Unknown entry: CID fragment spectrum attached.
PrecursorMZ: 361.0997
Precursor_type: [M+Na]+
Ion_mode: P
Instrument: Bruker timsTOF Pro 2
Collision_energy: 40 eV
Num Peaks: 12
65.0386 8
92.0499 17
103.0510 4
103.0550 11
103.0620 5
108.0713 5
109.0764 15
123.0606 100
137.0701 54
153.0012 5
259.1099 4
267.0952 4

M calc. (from [M+Na]+): 361.0997 - 22.9892 = 338.1105 Da
Of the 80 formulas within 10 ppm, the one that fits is C16H19FN2O3S (+1.3 ppm, RDBE 8).
Fragment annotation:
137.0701 C7H9N2O+, loss of C9H10FNaO2S
123.0606 C8H8F+, loss of C8H11N2NaO3S
109.0764 C6H9N2+, loss of C10H10FNaO3S
92.0499 C6H6N+, loss of C10H13FNNaO3S
Candidate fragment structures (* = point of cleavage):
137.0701 *Nc1ccc(N*)c(OC)c1
123.0606 *C(C)c1ccccc1F
Result: N-(4-{[1-(2-fluorophenyl)ethyl]amino}-2-methoxyphenyl)methanesulfonamide | C16H19FN2O3S | COc1cc(NC(C)c2ccccc2F)ccc1NS(C)(=O)=O
